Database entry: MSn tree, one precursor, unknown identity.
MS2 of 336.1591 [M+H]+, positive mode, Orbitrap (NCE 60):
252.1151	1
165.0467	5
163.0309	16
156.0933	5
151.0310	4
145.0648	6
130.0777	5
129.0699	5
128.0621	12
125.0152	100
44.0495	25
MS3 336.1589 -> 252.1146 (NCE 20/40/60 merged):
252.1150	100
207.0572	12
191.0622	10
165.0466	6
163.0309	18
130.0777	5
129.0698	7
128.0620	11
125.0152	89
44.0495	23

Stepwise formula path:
C16H23ClN5O+ -(C2H4N4)-> C14H19ClNO+
Question: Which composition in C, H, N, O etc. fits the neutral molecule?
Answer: C16H22ClN5O
Question: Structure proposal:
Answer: C1(CNC(C)c2nnnn2C)(c2ccc(Cl)cc2)CCOCC1
